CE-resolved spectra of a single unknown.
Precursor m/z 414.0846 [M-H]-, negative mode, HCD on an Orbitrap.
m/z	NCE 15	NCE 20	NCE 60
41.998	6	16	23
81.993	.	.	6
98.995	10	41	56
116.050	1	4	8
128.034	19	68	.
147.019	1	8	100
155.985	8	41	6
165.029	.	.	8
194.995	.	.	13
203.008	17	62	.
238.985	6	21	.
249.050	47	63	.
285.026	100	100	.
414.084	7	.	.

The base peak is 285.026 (C11H10ClN2O5-) when the collision energy is low and 147.019 (C7H3N2O2-) when it is high.
- Which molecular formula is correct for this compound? C20H18ClN3O5
- Class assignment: Benzene and substituted derivatives / Benzoic acids and derivatives
- Translate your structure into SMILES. CCOC(=O)C(Cc1c[nH]c2ccccc12)NC(=O)c1ccc([N+](=O)[O-])cc1Cl
- What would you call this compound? ethyl 2-[(2-chloro-4-nitrophenyl)carbonylamino]-3-indol-3-ylpropanoate
